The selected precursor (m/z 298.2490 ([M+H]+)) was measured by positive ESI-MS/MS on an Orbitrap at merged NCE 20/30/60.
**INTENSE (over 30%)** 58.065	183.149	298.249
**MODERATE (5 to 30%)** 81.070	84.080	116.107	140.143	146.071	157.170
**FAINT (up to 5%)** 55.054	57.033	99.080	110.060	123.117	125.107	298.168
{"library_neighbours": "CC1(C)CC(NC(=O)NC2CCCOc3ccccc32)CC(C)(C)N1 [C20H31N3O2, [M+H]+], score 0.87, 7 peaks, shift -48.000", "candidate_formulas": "C16H31N3O2 (+0.3 ppm)", "formula": "C16H31N3O2", "precursor_ion": "C16H32N3O2+", "fragments": "183.149 C10H19N2O+, 84.080 C5H10N+, 58.065 C3H8N+", "smiles": "CC1(C)CC(NC(=O)NC2(C)CCCOC2)CC(C)(C)N1"}
